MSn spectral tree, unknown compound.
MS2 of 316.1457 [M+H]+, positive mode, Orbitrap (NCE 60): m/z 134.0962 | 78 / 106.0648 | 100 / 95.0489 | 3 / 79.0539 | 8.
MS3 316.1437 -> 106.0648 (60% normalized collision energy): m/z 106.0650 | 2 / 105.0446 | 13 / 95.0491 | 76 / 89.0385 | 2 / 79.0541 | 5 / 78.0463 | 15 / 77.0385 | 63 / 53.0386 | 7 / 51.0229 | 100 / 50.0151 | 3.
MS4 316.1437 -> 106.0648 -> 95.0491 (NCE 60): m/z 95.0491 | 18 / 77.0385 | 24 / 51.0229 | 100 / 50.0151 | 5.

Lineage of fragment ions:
C17H19FN3O2+ -(C10H11FN2O2)-> C7H8N+
1. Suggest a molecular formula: C17H18FN3O2
2. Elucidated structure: CCN(CC(=O)Nc1ccc(F)c(C(N)=O)c1)c1ccccc1
